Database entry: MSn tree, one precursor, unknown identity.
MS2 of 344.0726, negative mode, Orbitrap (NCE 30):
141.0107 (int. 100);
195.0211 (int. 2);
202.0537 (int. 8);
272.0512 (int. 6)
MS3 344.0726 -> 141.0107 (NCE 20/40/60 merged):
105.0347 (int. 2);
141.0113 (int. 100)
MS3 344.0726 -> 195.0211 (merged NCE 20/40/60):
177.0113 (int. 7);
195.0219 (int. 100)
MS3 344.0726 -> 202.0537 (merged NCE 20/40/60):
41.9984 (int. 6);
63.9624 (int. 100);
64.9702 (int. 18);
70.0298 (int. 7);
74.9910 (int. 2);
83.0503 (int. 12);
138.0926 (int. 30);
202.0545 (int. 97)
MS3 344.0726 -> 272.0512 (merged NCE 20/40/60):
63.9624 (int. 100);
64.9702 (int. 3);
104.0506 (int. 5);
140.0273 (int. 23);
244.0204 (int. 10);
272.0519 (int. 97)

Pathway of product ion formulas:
C15H19ClNO4S- -(C8H13NO3S)-> C7H6ClO-
C15H19ClNO4S- -(C5H11NO2S)-> C10H8ClO2-
C15H19ClNO4S- -(C7H7ClO)-> C8H12NO3S-
C15H19ClNO4S- -(C3H4O2)-> C12H15ClNO2S-
- Adduct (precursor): [M-H]-
- Molecular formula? C15H20ClNO4S
- Write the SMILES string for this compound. Cc1ccc(Cl)c(OC(C)C(=O)NC2CCS(=O)(=O)CC2)c1
